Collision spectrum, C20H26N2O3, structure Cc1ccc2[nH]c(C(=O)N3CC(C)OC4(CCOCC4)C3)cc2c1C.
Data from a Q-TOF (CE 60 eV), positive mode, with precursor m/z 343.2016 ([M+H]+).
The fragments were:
**Low abundance, <5%** 131.0732, 91.0545, 143.0728
**Less abundant, 5-30%** 115.0545
**Abundant, >30%** 117.0702, 144.0813, 172.0761
